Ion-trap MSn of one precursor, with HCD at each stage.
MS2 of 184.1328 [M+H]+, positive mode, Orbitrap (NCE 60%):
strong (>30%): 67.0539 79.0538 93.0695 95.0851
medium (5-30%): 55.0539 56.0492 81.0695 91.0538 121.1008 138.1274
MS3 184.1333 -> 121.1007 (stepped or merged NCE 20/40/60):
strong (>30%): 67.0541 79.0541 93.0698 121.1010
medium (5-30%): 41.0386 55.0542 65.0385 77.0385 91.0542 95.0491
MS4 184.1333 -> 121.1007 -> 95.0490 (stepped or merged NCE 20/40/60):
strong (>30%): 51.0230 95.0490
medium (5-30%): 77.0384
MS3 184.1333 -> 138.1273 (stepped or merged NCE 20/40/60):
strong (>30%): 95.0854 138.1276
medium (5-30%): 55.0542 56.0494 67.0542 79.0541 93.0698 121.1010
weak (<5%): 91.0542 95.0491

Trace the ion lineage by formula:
C10H18NO2+ -(CH5NO2)-> C9H13+
C10H18NO2+ -(CH2O2)-> C9H16N+
formula: C10H17NO2
smiles: O=C(O)C1CCC2CCCCC2N1
